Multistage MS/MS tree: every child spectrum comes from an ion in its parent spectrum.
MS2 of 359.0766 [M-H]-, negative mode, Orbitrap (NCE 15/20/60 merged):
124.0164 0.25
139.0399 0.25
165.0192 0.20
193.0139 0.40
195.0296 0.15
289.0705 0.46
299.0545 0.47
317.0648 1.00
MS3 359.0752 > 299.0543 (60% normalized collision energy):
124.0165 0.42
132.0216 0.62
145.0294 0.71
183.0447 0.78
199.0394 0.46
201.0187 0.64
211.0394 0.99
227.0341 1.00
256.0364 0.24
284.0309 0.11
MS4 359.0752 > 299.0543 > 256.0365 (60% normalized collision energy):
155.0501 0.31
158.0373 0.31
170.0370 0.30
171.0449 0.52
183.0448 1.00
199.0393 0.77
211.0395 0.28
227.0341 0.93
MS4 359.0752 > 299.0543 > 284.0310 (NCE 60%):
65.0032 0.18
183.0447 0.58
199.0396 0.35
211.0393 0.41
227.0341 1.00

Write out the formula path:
C18H15O8- -(C2H4O2)-> C16H11O6- -(C2H3O)-> C14H8O5-
C18H15O8- -(C2H4O2)-> C16H11O6- -(CH3)-> C15H8O6-
Formula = C18H16O8
Class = Flavonoids / O-methylated flavonoids
Np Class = Shikimates and Phenylpropanoids > Flavonoids > Dihydroflavonols
Smiles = COc1cc(O)c2c(c1)OC(c1ccc(O)c(O)c1)C(OC(C)=O)C2=O
Name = 3-O-acetylpadmatin
Main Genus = Dittrichia
